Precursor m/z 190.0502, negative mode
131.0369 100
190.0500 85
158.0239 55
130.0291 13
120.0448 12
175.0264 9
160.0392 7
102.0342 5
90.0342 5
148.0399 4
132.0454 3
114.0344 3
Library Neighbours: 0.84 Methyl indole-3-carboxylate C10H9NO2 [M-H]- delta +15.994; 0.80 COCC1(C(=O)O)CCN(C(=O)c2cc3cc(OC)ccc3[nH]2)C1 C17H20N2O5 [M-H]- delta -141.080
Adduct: [M-H]-
Formula: C10H9NO3
Fragments: 175.0264 C9H5NO3-, 160.0392 C9H6NO2-, 158.0239 C9H4NO2-, 131.0369 C8H5NO-, 130.0291 C8H4NO-
Neutral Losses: CH3 (a methyl radical) to 175.0264, CH2O (formaldehyde) to 160.0392, CH4O (methanol) to 158.0239
Np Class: Alkaloids; Tryptophan alkaloids
Smiles: c1c(O)ccc2[nH]cc(C(=O)OC)c12
Name: Methyl 5-hydroxy-1H-indole-3-carboxylate
Reported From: Hyrtios erectus
Instrument: Orbitrap ID-X
Collision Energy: merged NCE 20/45/60
